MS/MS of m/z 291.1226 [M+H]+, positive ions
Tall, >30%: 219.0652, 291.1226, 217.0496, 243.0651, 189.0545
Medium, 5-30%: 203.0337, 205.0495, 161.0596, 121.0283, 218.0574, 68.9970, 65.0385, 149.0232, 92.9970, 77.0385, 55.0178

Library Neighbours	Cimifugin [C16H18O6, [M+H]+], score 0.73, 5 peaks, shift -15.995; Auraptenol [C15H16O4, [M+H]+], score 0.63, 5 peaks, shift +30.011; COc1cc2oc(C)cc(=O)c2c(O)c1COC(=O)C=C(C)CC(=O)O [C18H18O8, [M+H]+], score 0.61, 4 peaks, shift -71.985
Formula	C16H18O5
Fragments	243.0651 C14H11O4+, 219.0652 C12H11O4+, 218.0574 C12H10O4+, 217.0496 C12H9O4+, 205.0495 C11H9O4+, 203.0337 C11H7O4+, 189.0545 C11H9O3+, 161.0596 C10H9O2+
Diagnostic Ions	77.0385 = phenyl
Class	Organoheterocyclic compounds > Benzopyrans
Np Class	Polyketides > Chromanes
Smiles	COc1c2c(cc3oc(C)cc(=O)c13)OC(C(C)(C)O)C2
Name	5-O-Methylvisamminol
Instrument	Orbitrap ID-X, MSn scans merged into one pseudo-MS2
Collision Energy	merged NCE 20/40/45/60
